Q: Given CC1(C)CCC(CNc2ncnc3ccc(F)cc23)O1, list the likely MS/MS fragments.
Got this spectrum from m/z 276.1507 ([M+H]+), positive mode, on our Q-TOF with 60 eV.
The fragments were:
strong (>30%): 121.0330 122.0405 147.0357 [C8H4FN2+] 148.0435 [C8H5FN2+] 149.0518 [C8H6FN2+] 175.0668 [C10H8FN2+] 176.0633 [C9H7FN3+] 187.0653 202.0785 [C11H9FN3+]
medium (5-30%): 95.0297 120.0249 134.0409 148.0566 155.0614 160.0452 [C9H5FN2+] 161.0509 [C9H6FN2+] 163.0677 164.0624 [C8H7FN3+] 174.0471 [C9H5FN3+] 188.0627 [C10H7FN3+]
